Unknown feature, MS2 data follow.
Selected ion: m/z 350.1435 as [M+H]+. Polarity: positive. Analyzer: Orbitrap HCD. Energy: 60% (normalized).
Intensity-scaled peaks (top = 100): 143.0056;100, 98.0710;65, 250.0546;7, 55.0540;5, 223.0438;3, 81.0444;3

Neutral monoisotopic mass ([M+H]+): 350.1435 - 1.0073 = 349.1362 Da
Elemental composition C18H21ClFN3O (+1.4 ppm, RDBE 9), picked from 32 formulas within 5 ppm.
Main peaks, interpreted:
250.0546 C12H10ClFN3+, loss of C6H12O
143.0056 C7H5ClF+, loss of C11H17N3O
98.0710 C4H8N3+, loss of C14H14ClFO
55.0540 C4H7+, loss of C14H15ClFN3O
Fragment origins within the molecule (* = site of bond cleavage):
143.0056 *Cc1ccc(F)c(Cl)c1
98.0710 *Nc1cc(C)nn1*
Structure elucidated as Cc1cc(NC(=O)Cc2ccc(F)c(Cl)c2)n(C2CCCCC2)n1; its formula is C18H21ClFN3O.
